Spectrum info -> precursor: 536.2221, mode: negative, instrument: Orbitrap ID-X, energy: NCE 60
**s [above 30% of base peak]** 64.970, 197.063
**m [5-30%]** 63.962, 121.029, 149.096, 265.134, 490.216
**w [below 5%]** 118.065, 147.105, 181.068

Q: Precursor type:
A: [M+HCOO]-
Q: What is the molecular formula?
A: C28H33N3O3S
Q: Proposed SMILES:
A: N(Cc1ccc(C(=O)N2CCN(c3ccccc3)CC2)cc1)S(=O)(=O)c1ccc(C(C)(C)C)cc1
